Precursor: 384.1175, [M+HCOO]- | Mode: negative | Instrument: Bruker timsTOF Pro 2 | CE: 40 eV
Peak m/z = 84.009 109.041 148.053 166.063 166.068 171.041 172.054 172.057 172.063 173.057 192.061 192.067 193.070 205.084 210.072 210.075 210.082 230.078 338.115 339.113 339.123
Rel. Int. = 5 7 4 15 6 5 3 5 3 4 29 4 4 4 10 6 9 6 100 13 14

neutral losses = CH2O2 (formic acid from the adduct) to 338.115
formula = C16H16F3N3O2
smiles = Cc1[nH]ncc1C(=O)N1CC(O)CC1c1cccc(C(F)(F)F)c1
